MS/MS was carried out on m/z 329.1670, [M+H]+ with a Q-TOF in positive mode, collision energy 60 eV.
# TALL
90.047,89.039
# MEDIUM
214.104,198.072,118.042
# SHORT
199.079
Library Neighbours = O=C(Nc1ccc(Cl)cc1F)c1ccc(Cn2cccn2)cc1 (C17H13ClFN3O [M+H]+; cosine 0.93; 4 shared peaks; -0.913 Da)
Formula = C19H21FN2O2
Fragments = 214.104 C14H13FN+, 199.079 C13H10FN+, 198.072 C13H9FN+, 90.047 C7H6+, 89.039 C7H5+
Smiles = Cc1ccc(NC(=O)c2ccc(CN3CCOCC3)cc2)cc1F
